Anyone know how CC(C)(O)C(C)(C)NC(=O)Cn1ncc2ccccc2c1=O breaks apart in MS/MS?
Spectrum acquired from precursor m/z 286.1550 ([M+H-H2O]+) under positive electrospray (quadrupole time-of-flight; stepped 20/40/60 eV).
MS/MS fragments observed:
(77.039 : 4)
(83.086 : 4)
(104.050 : 9)
(132.045 : 26)
(159.057 : 100)
(187.051 : 66)
(204.078 : 11)
(286.155 : 29)
CCS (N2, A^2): 165.8
